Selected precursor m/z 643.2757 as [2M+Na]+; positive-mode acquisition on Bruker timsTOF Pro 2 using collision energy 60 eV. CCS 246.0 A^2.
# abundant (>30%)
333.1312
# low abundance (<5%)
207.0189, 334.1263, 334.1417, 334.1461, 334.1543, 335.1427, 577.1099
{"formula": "C17H18N4O2", "smiles": "CC1CN(C(=O)c2ccn(-c3cccc(C#N)c3)n2)CCCO1"}
